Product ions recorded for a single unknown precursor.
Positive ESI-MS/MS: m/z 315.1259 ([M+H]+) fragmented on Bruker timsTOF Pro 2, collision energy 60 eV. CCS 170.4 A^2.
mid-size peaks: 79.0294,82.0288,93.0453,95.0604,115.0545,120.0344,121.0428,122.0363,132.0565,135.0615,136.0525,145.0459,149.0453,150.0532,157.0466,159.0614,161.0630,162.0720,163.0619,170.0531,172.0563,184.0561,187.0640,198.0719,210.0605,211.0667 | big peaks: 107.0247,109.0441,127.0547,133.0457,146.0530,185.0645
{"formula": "C16H15FN4O2", "smiles": "Cc1noc2ncnc(N3CC(O)CC3c3ccc(F)cc3)c12", "name": "5-(4-fluorophenyl)-1-{3-methyl-[1,2]oxazolo[5,4-d]pyrimidin-4-yl}pyrrolidin-3-ol"}
